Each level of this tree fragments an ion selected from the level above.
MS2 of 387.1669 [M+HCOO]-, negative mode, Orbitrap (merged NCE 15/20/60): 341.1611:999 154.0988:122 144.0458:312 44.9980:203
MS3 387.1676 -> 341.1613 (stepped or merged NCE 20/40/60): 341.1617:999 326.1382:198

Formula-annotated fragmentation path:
C19H23N4O5- -(CH2O2)-> C18H21N4O3-
Q: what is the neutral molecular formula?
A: C18H22N4O3
Q: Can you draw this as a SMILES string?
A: COc1ccc2[nH]cc(CC(=O)N3CCC4C(C3)NC(=O)N4C)c2c1
